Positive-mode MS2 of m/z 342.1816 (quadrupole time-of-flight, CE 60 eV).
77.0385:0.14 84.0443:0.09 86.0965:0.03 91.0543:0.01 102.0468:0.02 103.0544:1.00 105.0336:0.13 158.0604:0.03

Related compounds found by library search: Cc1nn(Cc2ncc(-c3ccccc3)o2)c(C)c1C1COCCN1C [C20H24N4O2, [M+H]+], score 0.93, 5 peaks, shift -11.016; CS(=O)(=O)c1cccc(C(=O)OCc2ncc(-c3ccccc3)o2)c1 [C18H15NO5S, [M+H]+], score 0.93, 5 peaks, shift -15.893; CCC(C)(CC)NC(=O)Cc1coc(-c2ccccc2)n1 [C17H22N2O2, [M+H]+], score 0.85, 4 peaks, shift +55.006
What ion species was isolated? [M+H]+
Possible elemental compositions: C19H23N3O3 (+1.1 ppm), C9H21F6N7 (-5.7 ppm), C11H24FN5O6 (+9.6 ppm); 42 CHNOPSFCl formulas within 10 ppm
Molecular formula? C19H23N3O3
Major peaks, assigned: 158.0604 C10H8NO+; 105.0336 C7H5O+; 86.0965 C5H12N+; 84.0443 C4H6NO+; 77.0385 C6H5+
Do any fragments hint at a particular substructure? 77.0385 = phenyl
Substructure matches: amide, lactam, benzene ring
Any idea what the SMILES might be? CC(C)CN1CC(C(=O)NCc2ncc(-c3ccccc3)o2)CC1=O
